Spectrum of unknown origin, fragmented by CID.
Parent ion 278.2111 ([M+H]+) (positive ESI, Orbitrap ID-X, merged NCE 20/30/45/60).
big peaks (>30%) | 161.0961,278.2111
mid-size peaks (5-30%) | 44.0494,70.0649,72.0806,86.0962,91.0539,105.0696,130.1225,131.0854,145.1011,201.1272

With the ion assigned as [M+H]+, the free molecule has mass 278.2111 - 1.0073 = 277.2038.
5 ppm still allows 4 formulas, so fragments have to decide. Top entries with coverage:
C17H27NO2 -1.3 ppm, 86%
C12H28ClN5 +1.8 ppm, 62%
C10H27N7S -3.8 ppm, 30%
C10H24FN7O +4.3 ppm, 80%
Consensus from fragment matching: C17H27NO2 (-1.3 ppm error, RDBE 5).
Major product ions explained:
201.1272 C14H17O+, loss of C3H11NO
161.0961 C11H13O+, loss of C6H15NO
130.1225 C7H16NO+, loss of C10H12O
86.0962 C5H12N+, loss of C12H16O2
72.0806 C4H10N+, loss of C13H18O2
Likely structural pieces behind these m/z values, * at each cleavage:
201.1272 *C(C)C(*)COc1ccc(C)c2c1CCC2
161.0961 *COc1ccc(C)c2c1CCC2
130.1225 *CC(O)C(C)NC(C)C
86.0962 *C(C)NC(C)C
Final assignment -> Zenidolol, C17H27NO2, Cc1ccc(OCC(O)C(C)NC(C)C)c2c1CCC2
